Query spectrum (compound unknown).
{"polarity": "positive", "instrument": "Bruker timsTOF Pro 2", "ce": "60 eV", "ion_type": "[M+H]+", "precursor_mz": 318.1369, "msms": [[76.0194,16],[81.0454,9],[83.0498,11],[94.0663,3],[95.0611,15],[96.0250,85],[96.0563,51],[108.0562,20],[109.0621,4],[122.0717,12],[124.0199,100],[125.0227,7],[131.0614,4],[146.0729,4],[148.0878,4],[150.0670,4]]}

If [M+H]+ is correct, the neutral compound is 318.1369 - 1.0073 = 317.1296 Da.
Accurate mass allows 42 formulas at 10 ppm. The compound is C15H16FN5O2 (+2.6 ppm, 10 rings plus double bonds).
Assigned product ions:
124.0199 C6H3FNO+, loss of C9H14N4O
122.0717 C6H8N3+, loss of C9H9FN2O2
108.0562 C5H6N3+, loss of C10H11FN2O2
96.0250 C5H3FN+, loss of C10H14N4O2
83.0498 C5H7O+, loss of C10H10FN5O
Portions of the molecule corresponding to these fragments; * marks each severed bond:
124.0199 *C(=O)c1ccncc1F
122.0717 *CC(*)Nc1ccncn1
108.0562 *C(*)Nc1ccncn1
96.0250 *c1ccncc1F
Confirmed: C1COCC(Nc2ccncn2)C1NC(=O)c1ccncc1F (C15H16FN5O2).
